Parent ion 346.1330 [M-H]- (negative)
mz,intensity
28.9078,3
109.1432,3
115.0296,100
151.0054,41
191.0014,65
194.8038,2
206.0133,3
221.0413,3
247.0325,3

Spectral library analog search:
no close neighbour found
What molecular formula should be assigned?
C18H22ClN3O2
What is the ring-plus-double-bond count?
9
Groups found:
amide, tertiary amine, nitrile, benzene ring, morpholine, aryl chloride
Candidate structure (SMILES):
N#Cc1ccc(NC(=O)CCN2CCOCC23CCCC3)cc1Cl
MS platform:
Bruker timsTOF Pro 2
Collision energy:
60 eV
Collision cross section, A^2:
195.1
